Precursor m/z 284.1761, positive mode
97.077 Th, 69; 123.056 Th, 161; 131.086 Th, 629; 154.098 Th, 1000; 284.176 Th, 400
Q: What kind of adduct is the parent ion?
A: [M+H]+
Q: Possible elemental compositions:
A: C17H21N3O (+1.3 ppm), C12H27FNO3P (-8.6 ppm), C10H26N3O4P (+9.6 ppm); 15 CHNOPSFCl formulas within 10 ppm
Q: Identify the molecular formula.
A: C17H21N3O
Q: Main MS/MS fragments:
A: 154.098 C7H12N3O+; 131.086 C10H11+; 123.056 C6H7N2O+; 97.077 C5H9N2+
Q: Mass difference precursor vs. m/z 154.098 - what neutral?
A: C10H10
Q: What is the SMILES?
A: Cc1c(C(=O)N(C)C2CCCc3ccccc32)cnn1C
Q: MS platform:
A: Bruker timsTOF Pro 2
Q: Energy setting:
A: 20 eV
Q: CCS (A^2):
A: 168.0
